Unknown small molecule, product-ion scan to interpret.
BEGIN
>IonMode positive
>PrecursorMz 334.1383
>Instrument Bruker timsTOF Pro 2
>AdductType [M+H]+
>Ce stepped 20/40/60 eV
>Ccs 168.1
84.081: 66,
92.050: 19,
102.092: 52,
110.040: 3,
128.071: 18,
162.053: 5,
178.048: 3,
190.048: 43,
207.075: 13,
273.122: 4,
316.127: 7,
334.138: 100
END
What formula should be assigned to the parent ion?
C14H19F3N3O3+
Which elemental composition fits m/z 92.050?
C6H6N+
Provide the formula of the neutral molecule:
C14H18F3N3O3
2D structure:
O=C(NCc1cccnc1OCC(F)(F)F)N1CCCC(O)C1
